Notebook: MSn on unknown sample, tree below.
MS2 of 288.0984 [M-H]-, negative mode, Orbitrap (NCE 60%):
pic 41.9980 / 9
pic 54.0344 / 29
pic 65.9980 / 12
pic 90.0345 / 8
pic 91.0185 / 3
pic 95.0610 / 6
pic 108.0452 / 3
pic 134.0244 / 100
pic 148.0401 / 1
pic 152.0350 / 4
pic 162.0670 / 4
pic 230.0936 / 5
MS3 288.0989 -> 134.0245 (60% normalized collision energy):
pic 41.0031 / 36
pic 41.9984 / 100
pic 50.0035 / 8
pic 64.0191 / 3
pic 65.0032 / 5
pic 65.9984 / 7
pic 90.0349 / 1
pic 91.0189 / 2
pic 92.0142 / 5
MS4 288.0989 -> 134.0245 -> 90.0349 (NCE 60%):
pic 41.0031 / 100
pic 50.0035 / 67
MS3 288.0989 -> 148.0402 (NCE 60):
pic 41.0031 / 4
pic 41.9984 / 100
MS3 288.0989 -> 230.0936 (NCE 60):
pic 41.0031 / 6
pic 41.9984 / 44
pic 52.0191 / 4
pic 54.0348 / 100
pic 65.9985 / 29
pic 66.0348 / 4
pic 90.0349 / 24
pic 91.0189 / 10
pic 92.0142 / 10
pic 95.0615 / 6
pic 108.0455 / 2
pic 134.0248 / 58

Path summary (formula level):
C14H14N3O4- -(C7H10N2O2)-> C7H4NO2- -(CO2)-> C6H4N-
C14H14N3O4- -(C6H8N2O2)-> C8H6NO2-
C14H14N3O4- -(C2H2O2)-> C12H12N3O2-
- Which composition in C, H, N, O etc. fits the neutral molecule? C14H15N3O4
- What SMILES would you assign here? Cc1cc(C(=O)Nc2cccc(OCC(=O)O)c2)n(C)n1
